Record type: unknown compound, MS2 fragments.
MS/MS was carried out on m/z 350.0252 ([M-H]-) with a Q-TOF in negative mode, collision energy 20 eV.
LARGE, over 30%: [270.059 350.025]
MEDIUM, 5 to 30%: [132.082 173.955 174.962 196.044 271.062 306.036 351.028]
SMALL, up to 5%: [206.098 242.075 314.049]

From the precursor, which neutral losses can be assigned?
CO2 (carbon dioxide) to 306.036
Proposed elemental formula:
C16H14ClNO4S
Substructures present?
carboxylic acid, aniline nitrogen, sulfonamide, benzene ring, aryl chloride
Molecular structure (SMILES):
C(=O)(O)c1ccc(Cl)c(S(=O)(=O)Nc2ccc3c(c2)CCC3)c1
